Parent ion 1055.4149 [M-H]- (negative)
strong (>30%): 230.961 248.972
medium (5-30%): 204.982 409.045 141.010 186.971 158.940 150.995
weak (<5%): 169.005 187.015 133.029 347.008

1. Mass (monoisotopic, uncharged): 1056.4252
2. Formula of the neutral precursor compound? C52H74Cl2O18
3. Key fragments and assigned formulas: 409.045 C16H19Cl2O8-; 248.972 C9H7Cl2O4-; 230.961 C9H5Cl2O3-; 204.982 C8H7Cl2O2-; 186.971 C8H5Cl2O-; 169.005 C8H6ClO2-
4. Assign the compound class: Phenylpropanoids and polyketides > Macrolides and analogues
5. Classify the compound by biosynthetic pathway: Polyketides / Macrolides / Ansa macrolides
6. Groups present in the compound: ester; lactone; phenol; alcohol; methoxy; benzene ring; aryl chloride
7. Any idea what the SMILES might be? CCc1c(Cl)c(O)c(Cl)c(O)c1C(=O)OC1C(C)OC(OCC2=CC=CCC(O)C(C)=CC(CC)C(OC3OC(C)(C)C(OC(=O)C(C)C)C(O)C3O)C(C)=CC(C)=CCC(C(C)O)OC2=O)C(OC)C1O
8. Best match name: Fidaxomicin
9. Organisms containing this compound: Dactylosporangium aurantiacum, Actinoplanes deccanensis
10. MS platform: Orbitrap ID-X
11. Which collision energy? merged NCE 20/30/60
